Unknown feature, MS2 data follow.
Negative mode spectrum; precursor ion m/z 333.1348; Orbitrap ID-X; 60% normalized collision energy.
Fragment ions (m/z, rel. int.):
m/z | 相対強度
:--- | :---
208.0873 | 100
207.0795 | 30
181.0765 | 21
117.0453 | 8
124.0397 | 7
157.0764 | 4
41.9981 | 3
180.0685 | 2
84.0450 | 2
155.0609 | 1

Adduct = [M-H]-
Formula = C19H18N4O2
Smiles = O=C(CNC(=O)C1CC1)Nc1ccc(-n2cnc3ccccc32)cc1
